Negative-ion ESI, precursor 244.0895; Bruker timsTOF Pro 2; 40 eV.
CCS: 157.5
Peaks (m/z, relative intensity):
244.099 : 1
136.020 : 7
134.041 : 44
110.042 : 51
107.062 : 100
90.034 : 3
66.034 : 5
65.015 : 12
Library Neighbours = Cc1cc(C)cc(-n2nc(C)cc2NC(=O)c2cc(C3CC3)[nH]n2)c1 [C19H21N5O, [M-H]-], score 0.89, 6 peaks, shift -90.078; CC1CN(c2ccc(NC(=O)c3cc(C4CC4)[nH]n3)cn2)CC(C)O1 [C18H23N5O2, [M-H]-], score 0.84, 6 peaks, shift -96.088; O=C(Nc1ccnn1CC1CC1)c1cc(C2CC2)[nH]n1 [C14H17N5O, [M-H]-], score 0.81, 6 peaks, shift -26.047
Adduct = [M-H]-
Formula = C13H12FN3O
Precursor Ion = C13H11FN3O-
Groups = amide; benzene ring; pyrazole; aryl fluoride
Smiles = [nH]1nc(C(=O)Nc2cccc(F)c2)cc1C1CC1
